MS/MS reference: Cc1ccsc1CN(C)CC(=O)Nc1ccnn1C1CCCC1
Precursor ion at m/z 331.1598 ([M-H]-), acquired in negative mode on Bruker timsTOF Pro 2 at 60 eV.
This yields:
Abundant [above 30% of base peak] | 82.0411
Less abundant [5-30%] | 108.0200 120.0559
Low abundance [below 5%] | 92.0258 92.0277 97.0116 153.0803 162.0654 162.0693
Ion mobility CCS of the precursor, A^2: 185.8
